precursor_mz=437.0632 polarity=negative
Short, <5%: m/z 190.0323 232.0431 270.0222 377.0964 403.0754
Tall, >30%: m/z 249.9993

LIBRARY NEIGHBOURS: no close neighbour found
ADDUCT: [M-H]-
CANDIDATE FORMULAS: C22H18N2O4S2 (-0.7 ppm), C13H15ClF3N8O2P (+2.0 ppm), C13H18F4N2O8S (-3.5 ppm); 175 CHNOPSFCl formulas within 5 ppm
FORMULA: C22H18N2O4S2
SMILES: c1cc(C2c3sc(=O)[nH]c3SC3C(=O)N(c4ccc(C)cc4)C(=O)C32)ccc1OC
INSTRUMENT: Orbitrap ID-X
COLLISION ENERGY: NCE 20
